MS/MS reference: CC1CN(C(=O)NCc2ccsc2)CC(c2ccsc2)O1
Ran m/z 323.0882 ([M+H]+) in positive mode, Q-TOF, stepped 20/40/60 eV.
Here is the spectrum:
Peak | m/z | RA
:-: | :-: | :-:
1 | 184.080 | 100
2 | 97.011 | 59
3 | 166.069 | 23
4 | 111.027 | 18
5 | 323.089 | 13
6 | 137.034 | 8
7 | 86.061 | 7
8 | 136.022 | 5
9 | 139.058 | 5
10 | 149.043 | 4
11 | 134.019 | 4
12 | 124.023 | 4
13 | 125.029 | 3
14 | 110.019 | 3
15 | 99.027 | 3
16 | 118.066 | 3
17 | 80.050 | 2
18 | 132.081 | 2
19 | 77.039 | 2
20 | 151.045 | 2
